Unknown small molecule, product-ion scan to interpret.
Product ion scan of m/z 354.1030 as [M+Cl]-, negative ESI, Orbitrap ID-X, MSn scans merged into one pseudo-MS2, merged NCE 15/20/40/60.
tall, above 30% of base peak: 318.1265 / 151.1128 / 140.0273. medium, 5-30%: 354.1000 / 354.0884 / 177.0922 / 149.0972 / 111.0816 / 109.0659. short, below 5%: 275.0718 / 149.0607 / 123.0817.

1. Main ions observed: 318.1265 C18H21ClNO2-; 151.1128 C10H15O-; 140.0273 C7H7ClN-
2. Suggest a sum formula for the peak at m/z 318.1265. C18H21ClNO2-
3. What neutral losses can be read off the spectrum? ClH (hydrogen chloride) to 318.1265
4. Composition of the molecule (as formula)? C18H22ClNO2
5. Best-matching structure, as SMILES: CC1(C)C2(C)CCC1(C(=O)Nc1ccc(C)c(Cl)c1)CC2=O
